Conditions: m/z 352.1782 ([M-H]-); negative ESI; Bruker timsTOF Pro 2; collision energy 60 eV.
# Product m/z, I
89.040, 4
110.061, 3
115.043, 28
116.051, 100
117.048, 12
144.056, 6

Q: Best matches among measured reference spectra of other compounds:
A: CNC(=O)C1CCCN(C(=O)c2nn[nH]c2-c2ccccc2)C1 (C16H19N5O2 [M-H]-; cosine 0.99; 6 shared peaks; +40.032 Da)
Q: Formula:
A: C19H23N5O2
Q: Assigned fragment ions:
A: 144.056 C8H6N3-, 110.061 C6H8NO-
Q: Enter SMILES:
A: O=C(NCC1CC1)C1CCCN(C(=O)c2nn[nH]c2-c2ccccc2)C1
Q: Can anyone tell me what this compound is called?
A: N-(cyclopropylmethyl)-1-(5-phenyl-1H-1,2,3-triazole-4-carbonyl)piperidine-3-carboxamide
